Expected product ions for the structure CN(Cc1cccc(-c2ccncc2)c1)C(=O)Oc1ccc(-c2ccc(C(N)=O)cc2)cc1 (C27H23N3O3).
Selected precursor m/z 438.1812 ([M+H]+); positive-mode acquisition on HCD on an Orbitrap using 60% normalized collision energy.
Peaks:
STRONG, >30%: 168.0811	196.0522
MEDIUM, 5-30%: 168.0571	169.0889
WEAK, <5%: 140.0619	167.0734	183.0919	197.0598	197.1078
